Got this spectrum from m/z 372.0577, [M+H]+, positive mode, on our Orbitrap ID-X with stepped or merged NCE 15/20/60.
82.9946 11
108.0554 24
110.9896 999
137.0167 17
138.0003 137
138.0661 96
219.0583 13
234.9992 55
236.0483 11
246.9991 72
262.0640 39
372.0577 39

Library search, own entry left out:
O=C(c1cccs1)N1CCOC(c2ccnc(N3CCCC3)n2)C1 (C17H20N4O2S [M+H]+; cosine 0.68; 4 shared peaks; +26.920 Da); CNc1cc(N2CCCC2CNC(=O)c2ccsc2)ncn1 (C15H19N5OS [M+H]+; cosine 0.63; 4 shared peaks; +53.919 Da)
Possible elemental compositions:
C16H13N5O2S2 (-1.7 ppm), C10H18ClN5O4S2 (+4.2 ppm), C7H14Cl2F3N7O3 (+4.6 ppm); 80 CHNOPSFCl formulas within 5 ppm
What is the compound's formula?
C16H13N5O2S2
Structure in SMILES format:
Cn1nccc1C(=O)NCc1ccc(-c2nc(-c3cccs3)no2)s1
Proposed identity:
1-METHYL-N-({5-[3-(THIOPHEN-2-YL)-1,2,4-OXADIAZOL-5-YL]THIOPHEN-2-YL}METHYL)-1H-PYRAZOLE-5-CARBOXAMIDE
